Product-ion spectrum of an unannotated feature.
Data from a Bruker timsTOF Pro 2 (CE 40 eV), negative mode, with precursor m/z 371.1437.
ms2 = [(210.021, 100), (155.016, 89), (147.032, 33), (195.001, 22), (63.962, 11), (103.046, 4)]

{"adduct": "[M-H]-", "formula": "C20H24N2O3S", "smiles": "CS(=O)(=O)c1ccc(CNC(=O)N2CCC(c3ccccc3)CC2)cc1"}
